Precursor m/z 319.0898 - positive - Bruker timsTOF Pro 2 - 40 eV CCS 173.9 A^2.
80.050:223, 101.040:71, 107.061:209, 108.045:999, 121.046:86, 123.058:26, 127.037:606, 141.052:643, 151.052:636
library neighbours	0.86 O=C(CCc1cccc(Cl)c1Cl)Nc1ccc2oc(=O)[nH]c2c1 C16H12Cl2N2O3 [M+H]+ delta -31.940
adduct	[M+H]+
formula	C16H12F2N2O3
precursor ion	C16H13F2N2O3+
smiles	O=C(CCc1ccc(F)c(F)c1)Nc1ccc2oc(=O)[nH]c2c1
